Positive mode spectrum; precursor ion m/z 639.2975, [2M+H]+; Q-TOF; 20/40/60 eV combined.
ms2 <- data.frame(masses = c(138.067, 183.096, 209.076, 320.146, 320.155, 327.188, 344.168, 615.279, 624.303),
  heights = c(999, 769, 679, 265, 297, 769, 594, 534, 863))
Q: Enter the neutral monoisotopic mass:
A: 319.1467
Q: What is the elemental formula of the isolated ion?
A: C30H43N10O2S2+
Q: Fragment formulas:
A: 320.155 C15H22N5OS+; 209.076 C10H13N2OS+; 183.096 C9H15N2S+; 138.067 C6H8N3O+
Q: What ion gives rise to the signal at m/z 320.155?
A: C15H22N5OS+
Q: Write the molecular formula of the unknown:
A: C15H21N5OS
Q: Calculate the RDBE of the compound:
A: 8
Q: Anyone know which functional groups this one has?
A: urea; pyrazole; thiazole
Q: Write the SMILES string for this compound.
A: Cn1nccc1CNC(=O)Nc1ncc(C2CCCCC2)s1
